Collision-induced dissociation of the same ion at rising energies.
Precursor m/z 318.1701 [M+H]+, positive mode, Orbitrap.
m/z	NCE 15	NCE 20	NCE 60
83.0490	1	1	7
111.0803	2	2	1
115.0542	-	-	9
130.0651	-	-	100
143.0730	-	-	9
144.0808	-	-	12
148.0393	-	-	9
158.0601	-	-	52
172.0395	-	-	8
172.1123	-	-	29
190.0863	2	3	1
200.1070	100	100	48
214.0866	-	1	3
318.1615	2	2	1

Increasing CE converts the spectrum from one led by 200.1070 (C13H14NO+) to one led by 130.0651 (C9H8N+).
fragments	200.1070 C13H14NO+, 172.1123 C12H14N+, 158.0601 C10H8NO+, 144.0808 C10H10N+, 130.0651 C9H8N+
formula	C18H23NO4
smiles	CCCN1C(=O)C(O)(C2COC(C)(C)CC2=O)c2ccccc21
